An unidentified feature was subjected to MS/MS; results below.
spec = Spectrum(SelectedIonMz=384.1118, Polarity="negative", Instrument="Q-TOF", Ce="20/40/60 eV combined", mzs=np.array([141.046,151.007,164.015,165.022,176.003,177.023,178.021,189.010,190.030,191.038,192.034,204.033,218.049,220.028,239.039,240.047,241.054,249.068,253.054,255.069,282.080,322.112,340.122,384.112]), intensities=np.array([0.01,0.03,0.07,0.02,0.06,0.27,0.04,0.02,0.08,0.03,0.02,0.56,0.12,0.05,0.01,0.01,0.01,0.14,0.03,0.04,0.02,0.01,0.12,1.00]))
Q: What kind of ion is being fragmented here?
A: [M-H]-
Q: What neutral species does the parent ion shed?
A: CO2 (carbon dioxide) to 340.122
Q: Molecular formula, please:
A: C20H20ClN3O3
Q: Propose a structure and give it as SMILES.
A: c12ccc(Cl)cc1nc(CN1CCOCC1C(=O)O)n2Cc1ccccc1
